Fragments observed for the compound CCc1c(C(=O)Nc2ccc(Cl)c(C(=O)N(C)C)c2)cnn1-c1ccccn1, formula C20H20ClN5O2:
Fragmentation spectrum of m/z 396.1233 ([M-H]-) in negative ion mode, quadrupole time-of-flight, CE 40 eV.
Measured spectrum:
274.074 58
198.070 24
197.048 999 C9H10ClN2O-
172.088 323 C10H10N3-
161.072 78 C9H9N2O-
104.050 91
93.045 599 C5H5N2-
78.034 121 C5H4N-
Collision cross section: 224.4
